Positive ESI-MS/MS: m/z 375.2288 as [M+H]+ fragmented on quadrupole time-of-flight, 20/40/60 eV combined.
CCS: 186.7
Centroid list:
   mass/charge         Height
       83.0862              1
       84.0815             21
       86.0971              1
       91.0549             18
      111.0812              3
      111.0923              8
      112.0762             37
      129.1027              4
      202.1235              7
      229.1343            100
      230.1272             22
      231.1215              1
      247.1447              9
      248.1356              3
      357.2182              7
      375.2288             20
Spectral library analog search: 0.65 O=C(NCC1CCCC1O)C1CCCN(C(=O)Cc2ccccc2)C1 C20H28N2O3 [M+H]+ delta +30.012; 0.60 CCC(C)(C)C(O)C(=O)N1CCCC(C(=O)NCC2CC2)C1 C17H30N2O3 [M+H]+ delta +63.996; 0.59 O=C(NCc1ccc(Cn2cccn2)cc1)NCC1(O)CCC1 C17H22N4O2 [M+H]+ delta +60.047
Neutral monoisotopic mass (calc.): 374.2206
Possible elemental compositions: C24H29F3 (-1.6 ppm), C19H35O5P (-1.8 ppm), C21H30N2O4 (+2.6 ppm), C17H34F3O3P (+4.7 ppm), C18H32ClFN4O (-8.9 ppm); 40 CHNOPSFCl formulas within 10 ppm
Deduce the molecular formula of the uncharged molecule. C21H30N2O4
Are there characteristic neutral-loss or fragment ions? 91.0549 = benzyl/tropylium, 84.0815 = tetrahydropyridinium (piperidine type)
Inferred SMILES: N1(C(=O)Cc2ccccc2)CCCC(C(=O)NC(CC)(CC)CC(=O)O)C1
